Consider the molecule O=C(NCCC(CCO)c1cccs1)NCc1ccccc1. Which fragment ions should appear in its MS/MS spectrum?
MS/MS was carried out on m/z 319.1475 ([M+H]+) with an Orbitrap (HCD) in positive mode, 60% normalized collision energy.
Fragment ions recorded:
big peaks (30-100%): 91.0539 [C7H7+], 97.0103 [C5H5S+]
mid-size peaks (5-30%): 43.0177 [C2H3O+], 55.0539 [C4H7+], 57.0696 [C4H9+], 58.9947, 67.0539 [C5H7+], 84.0804 [C5H10N+], 85.0644 [C5H9O+], 105.0696, 109.0104 [C6H5S+], 111.0260 [C6H7S+], 117.0696, 118.0774, 123.0260 [C7H7S+], 125.0417 [C7H9S+], 149.0418 [C9H9S+], 151.0574 [C9H11S+]
small peaks (0-5%): 56.0492 [C3H6N+]
